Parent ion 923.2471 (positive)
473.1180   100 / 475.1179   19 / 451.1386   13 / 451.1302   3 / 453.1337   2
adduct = [2M+Na]+
formula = C21H26N2O5S2
instrument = Bruker timsTOF Pro 2
collision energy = 40 eV
ccs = 290.4
